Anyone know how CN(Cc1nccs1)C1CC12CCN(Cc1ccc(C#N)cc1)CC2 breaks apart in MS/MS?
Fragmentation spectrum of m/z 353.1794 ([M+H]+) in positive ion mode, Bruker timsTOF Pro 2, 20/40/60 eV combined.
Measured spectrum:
79.055 3
80.055 5
81.058 4
89.039 9
94.066 4
98.006 5
106.066 6
108.081 7
109.089 20
116.050 100
124.112 4
141.049 4
159.092 13
197.108 13
211.123 17
223.123 38
225.139 72
227.155 8
268.181 18
353.180 50
CCS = 183.4
